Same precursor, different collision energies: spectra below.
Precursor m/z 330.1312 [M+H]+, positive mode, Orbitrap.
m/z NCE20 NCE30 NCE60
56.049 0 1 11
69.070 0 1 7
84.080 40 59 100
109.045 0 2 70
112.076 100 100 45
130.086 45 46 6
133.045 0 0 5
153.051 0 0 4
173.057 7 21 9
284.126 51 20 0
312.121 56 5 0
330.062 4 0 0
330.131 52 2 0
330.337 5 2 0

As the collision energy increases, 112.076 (C6H10NO+) gives way to 84.080 (C5H10N+) as the dominant ion.
Which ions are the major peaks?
312.121 C16H17F3NO2+; 284.126 C15H17F3NO+; 173.057 C9H8F3+; 130.086 C6H12NO2+; 112.076 C6H10NO+; 84.080 C5H10N+; 56.049 C3H6N+
So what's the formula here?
C16H18F3NO3
Compound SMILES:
O=C(O)C1CCCN(C(=O)CC(c2ccccc2)C(F)(F)F)C1
